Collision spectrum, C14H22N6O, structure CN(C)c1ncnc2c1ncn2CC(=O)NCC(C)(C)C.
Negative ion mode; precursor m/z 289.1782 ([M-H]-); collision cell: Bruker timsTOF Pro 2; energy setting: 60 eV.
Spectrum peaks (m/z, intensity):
abundant, > 30 % | 105.033, 132.044
less abundant, 5–30 % | 117.020 [C5HN4-], 147.055, 162.077 [C7H8N5-]
low abundance, ≤ 5 % | 119.035 [C5H3N4-], 146.047 [C6H4N5-]
CCS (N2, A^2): 176.1
